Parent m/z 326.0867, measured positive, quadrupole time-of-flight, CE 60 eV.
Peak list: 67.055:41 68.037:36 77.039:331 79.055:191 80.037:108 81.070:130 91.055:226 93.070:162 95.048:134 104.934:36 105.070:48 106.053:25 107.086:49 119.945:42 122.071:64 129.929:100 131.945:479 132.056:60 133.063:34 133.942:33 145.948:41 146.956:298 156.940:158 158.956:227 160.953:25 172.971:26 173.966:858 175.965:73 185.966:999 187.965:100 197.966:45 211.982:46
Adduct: [M+H]+
Formula: C14H20BrN3O
Rdbe: 6
Smiles: OC1CCCCC1C1CCCN1c1ncncc1Br
